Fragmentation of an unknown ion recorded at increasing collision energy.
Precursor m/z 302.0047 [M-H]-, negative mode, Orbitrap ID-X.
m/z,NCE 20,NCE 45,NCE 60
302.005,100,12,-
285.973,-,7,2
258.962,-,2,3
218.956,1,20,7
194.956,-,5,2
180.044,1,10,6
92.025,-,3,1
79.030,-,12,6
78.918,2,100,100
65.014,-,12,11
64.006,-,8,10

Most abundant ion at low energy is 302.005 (C12H9BrN5-); at high energy it is 78.918 (Br-).
Formula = C12H10BrN5
Smiles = c1cc(Br)cc(-n2ncc3c(NC)ncnc32)c1
